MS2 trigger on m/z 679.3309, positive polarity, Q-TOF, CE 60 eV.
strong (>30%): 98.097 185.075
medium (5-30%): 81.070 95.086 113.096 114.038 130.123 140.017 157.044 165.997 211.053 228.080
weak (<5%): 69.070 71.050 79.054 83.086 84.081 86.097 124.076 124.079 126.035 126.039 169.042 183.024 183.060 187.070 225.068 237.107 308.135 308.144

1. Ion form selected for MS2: [2M+H]+
2. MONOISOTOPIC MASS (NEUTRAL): 339.1617
3. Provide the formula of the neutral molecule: C16H25N3O3S
4. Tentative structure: CCNC(=O)c1cc(NC(=O)NCC2(CCOC)CC2)c(C)s1
